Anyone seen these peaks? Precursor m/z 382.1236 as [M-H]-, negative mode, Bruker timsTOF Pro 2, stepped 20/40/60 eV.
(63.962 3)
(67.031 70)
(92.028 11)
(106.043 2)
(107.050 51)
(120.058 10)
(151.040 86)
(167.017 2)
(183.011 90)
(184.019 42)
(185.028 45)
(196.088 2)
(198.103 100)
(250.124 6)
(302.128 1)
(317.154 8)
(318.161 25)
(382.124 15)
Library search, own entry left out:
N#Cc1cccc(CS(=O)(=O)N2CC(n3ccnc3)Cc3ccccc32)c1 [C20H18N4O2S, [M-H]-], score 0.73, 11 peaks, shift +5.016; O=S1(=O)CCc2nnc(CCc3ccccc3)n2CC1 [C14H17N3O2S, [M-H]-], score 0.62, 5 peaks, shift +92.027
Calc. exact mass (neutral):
383.1304
Which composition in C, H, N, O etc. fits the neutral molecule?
C20H21N3O3S
Please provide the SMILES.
n1(C2Cc3ccccc3N(S(=O)(=O)Cc3cccc(OC)c3)C2)ccnc1
